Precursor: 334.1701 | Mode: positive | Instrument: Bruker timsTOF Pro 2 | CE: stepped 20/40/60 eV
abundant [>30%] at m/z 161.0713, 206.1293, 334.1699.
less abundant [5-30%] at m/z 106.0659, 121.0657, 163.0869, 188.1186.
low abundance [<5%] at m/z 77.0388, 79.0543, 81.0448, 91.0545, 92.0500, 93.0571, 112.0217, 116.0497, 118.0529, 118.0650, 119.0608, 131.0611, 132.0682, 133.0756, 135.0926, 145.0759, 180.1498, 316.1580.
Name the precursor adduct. [M+H]+. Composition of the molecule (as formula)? C16H23N5OS. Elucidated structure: Cc1nc(CNC(=O)c2cnn3c2CC(CN(C)C)CC3)cs1.
